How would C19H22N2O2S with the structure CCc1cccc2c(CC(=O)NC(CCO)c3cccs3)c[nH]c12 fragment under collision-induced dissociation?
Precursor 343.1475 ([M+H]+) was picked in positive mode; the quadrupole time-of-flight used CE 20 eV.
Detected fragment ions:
#1 241.1321:3
#2 229.1311:5
#3 203.1183:40
#4 186.0899:3
#5 158.0967:21
#6 141.0373:100
#7 123.0273:5
#8 111.0268:41
#9 97.0105:17
Collision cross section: 177.5
